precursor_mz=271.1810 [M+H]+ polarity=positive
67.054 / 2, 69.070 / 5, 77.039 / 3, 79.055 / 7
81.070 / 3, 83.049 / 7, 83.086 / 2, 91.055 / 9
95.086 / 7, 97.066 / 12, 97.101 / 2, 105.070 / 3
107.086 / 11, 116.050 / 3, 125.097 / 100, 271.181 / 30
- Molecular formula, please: C17H22N2O
- For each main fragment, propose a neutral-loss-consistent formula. 125.097 C8H13O+, 107.086 C8H11+, 97.066 C6H9O+, 95.086 C7H11+, 91.055 C7H7+, 83.049 C5H7O+, 79.055 C6H7+, 69.070 C5H9+
- Substructures: tertiary amine, nitrile, benzene ring
- Candidate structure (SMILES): CN(Cc1ccc(C#N)cc1)C1C2CCOC2C1(C)C
- Which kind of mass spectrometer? Bruker timsTOF Pro 2
- Energy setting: 20/40/60 eV combined
- Collision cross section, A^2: 168.8
